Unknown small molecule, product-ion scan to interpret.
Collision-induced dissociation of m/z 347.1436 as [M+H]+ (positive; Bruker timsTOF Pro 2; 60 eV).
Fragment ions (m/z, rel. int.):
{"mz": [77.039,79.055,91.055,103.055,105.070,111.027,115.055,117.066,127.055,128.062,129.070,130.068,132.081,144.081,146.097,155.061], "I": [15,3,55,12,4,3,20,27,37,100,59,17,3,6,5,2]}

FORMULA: C18H22N2O3S
SMILES: COc1ccc(C)cc1S(=O)(=O)NC1CNCC1c1ccccc1
